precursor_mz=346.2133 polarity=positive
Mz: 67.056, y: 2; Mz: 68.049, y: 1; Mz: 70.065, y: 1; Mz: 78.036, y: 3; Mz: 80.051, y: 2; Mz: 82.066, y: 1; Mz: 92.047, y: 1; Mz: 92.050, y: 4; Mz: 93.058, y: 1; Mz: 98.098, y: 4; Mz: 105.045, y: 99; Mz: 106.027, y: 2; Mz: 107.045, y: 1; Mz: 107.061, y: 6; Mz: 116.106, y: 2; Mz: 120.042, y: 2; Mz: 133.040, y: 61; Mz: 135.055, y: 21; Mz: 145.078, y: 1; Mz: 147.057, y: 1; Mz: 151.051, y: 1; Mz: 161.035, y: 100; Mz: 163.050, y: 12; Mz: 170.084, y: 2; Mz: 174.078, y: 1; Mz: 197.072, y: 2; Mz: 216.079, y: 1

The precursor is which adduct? [M+H]+. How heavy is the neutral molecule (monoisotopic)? 345.2052. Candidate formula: C19H27N3O3. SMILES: CN(CC1CC(O)C1)C(=O)c1cccc2[nH]c(=O)n(CC(C)(C)C)c12. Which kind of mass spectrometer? Bruker timsTOF Pro 2. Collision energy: 60 eV. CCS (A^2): 183.1.
